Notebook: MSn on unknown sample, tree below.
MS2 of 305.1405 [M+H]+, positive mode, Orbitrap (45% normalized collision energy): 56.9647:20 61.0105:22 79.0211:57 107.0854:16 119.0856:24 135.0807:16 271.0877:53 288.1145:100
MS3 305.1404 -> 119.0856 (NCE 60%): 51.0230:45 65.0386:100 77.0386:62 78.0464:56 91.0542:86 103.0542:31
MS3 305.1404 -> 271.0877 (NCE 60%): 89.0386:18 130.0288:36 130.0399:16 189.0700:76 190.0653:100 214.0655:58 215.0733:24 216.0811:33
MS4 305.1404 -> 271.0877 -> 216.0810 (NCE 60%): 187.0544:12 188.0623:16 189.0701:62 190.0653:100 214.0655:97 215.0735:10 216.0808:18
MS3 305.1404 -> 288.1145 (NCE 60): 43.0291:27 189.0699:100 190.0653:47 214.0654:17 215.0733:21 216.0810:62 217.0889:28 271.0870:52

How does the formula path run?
C18H17N4O+ -(H6N2)-> C18H11N2O+ -(C2HNO)-> C16H10N+
C18H17N4O+ -(H3N)-> C18H14N3O+
FORMULA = C18H16N4O
SMILES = N=C(N)c1ccc(-c2ccc(-c3ccc(C(=N)N)cc3)o2)cc1
NAME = Furamidine
